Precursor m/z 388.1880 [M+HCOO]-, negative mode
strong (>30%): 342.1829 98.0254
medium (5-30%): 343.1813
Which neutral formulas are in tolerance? C19H25N3O3 (+0.6 ppm), C13H31Cl2N5O (-2.2 ppm), C19H28ClF2N (+5.7 ppm), C13H27F2N3O5 (-6.1 ppm); 39 CHNOPSFCl formulas within 10 ppm
What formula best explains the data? C19H25N3O3
Structural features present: amide; imide; aniline nitrogen; benzene ring
Which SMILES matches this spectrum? O=C(CCN1C(=O)CCC1=O)Nc1cccc(N2CCCCCC2)c1
Name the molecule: N-[3-(azepan-1-yl)phenyl]-3-(2,5-dioxopyrrolidin-1-yl)propanamide
Instrument: Bruker timsTOF Pro 2
Which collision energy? 20/40/60 eV combined
CCS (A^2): 192.4
